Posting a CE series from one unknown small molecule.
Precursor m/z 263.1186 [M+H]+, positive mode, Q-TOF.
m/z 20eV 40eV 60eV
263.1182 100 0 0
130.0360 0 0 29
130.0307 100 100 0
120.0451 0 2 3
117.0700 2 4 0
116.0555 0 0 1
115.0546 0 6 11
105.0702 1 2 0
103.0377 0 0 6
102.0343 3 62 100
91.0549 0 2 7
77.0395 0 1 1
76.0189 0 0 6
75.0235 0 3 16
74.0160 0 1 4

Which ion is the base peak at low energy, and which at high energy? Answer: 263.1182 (C17H15N2O+) and 102.0343 (C7H4N+), respectively.
1. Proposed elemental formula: C17H14N2O
2. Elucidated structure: N#Cc1ccc(C(=O)N2CCc3ccccc3C2)cc1
